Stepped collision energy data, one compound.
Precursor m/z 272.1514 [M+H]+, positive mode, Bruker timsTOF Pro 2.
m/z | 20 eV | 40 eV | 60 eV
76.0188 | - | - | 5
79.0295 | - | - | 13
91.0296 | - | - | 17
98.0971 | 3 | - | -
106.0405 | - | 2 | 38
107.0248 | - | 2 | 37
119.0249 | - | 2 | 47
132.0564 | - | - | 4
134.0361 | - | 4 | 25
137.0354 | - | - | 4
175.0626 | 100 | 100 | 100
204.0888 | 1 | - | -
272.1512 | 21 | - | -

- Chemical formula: C14H17N5O
- What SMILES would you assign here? c1cc2nc(C)nn2cc1NC(=O)N1CCC12CCC2
